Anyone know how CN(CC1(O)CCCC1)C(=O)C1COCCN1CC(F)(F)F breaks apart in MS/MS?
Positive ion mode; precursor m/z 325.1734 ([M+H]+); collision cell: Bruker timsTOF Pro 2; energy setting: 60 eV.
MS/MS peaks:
Short: 79.0546,83.0106,112.1133,124.0373 | Medium: 81.0703,150.0531 | Tall: 92.0309,110.0220,112.0375,138.0534,140.0687,168.0638
CCS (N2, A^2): 167.9
